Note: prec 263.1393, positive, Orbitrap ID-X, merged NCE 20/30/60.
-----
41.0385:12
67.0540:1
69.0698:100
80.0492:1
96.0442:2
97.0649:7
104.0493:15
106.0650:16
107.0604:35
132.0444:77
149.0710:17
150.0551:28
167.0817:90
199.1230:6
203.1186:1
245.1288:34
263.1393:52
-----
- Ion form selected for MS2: [M+H]+
- Which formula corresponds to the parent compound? C14H18N2O3
- Predicted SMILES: O=C(O)CC(NC(=O)C1CCCC1)c1ccccn1
